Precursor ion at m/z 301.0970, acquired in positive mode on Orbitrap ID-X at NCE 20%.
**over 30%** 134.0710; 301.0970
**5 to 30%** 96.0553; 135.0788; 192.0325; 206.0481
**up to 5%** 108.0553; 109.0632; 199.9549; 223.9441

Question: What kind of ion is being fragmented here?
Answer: [M+H]+
Question: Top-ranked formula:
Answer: C14H13ClN6
Question: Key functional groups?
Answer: aniline nitrogen, nitrile, pyridine, aryl chloride
Question: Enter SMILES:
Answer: CN(c1ncc(C#N)cc1Cl)C1CN(c2cnccn2)C1
